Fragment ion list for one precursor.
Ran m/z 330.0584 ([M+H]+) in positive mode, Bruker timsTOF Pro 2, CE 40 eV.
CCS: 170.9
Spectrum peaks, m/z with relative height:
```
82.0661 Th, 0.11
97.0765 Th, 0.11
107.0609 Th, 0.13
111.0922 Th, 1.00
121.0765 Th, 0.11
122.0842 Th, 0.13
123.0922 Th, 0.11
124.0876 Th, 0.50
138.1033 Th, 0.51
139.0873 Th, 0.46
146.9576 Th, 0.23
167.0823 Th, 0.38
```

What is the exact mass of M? 329.0504. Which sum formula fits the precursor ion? C12H16N3O4S2+. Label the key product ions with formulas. 167.0823 C8H11N2O2+; 139.0873 C7H11N2O+; 138.1033 C7H12N3+; 124.0876 C6H10N3+; 111.0922 C6H11N2+. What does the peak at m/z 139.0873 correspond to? C7H11N2O+. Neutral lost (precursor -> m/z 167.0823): C4H5NO2S2. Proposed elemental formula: C12H15N3O4S2. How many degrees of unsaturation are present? 7. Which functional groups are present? carboxylic acid, sulfonamide, thiophene, pyrazole. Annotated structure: Cc1nn(C)c(C)c1C(NS(=O)(=O)c1cccs1)C(=O)O.
